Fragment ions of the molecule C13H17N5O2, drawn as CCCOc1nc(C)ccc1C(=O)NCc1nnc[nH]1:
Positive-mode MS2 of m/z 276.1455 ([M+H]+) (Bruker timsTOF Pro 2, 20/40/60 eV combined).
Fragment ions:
    80.050=12 "C5H6N+"
    108.045=16 "C6H6NO+"
    136.040=100 "C7H6NO2+"
    138.055=7 "C7H8NO2+"
    150.092=3 "C9H12NO+"
    178.087=78 "C10H12NO2+"
    234.099=4 "C10H12N5O2+"
    276.147=3 "C13H18N5O2+"
